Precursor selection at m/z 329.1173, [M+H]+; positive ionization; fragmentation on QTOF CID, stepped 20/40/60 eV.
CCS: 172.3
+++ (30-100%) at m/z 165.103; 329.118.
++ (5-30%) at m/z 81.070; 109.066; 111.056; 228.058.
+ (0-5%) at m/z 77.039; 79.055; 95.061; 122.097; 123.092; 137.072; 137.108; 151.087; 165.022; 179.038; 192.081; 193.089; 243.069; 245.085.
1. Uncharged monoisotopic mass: 328.1091
2. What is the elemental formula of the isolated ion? C17H18ClN4O+
3. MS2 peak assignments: 228.058 C14H11ClN+; 193.089 C14H11N+; 165.103 C9H13N2O+; 165.022 C8H6ClN2+; 111.056 C5H7N2O+; 81.070 C6H9+; 79.055 C6H7+
4. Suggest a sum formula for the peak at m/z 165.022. C8H6ClN2+
5. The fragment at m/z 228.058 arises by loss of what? C3H7N3O
6. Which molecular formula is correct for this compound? C17H17ClN4O
7. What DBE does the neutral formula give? 11
8. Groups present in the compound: aniline nitrogen, nitrile, benzene ring, pyrrolidine, aryl chloride
9. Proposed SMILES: C1N(c2cccc(Cl)c2C#N)CC2CCCC12c1nnc(C)o1
